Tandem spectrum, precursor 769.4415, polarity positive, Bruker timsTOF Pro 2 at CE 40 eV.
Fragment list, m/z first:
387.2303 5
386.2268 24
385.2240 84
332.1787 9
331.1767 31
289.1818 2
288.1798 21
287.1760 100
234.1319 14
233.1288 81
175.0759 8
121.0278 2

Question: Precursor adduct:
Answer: [2M+H]+
Question: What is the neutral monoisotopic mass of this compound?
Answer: 384.2161
Question: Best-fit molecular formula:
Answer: C21H28N4O3
Question: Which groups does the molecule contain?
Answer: amide; tertiary amine; benzene ring; piperazine
Question: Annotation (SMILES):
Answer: CCc1noc(C(C)N2CCN(C(=O)c3ccccc3OCC3CC3)CC2)n1
